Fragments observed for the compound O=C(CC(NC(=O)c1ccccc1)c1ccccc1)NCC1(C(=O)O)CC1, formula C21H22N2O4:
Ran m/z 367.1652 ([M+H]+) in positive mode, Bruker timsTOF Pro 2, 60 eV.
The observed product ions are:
77.039 60
79.055 5
81.034 6
99.044 7
103.054 76
105.034 100
124.040 10
131.050 40
Ion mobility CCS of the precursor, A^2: 194.9
